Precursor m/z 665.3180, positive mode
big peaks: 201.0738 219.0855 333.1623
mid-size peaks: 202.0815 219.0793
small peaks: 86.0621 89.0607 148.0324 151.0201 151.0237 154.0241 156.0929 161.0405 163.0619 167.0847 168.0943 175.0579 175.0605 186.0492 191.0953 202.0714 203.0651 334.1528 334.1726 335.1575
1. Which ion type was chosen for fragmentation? [2M+H]+
2. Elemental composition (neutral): C18H24N2O2S
3. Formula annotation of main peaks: 219.0855 C13H15OS+, 201.0738 C13H13S+, 151.0201 C8H7OS+
4. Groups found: amide, lactam, thioether, benzene ring
5. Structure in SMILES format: Cc1ccc(SC2CCCC2)c(C(=O)N2CCNC(=O)CC2)c1
6. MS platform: Bruker timsTOF Pro 2
7. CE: 20/40/60 eV combined
8. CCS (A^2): 259.3
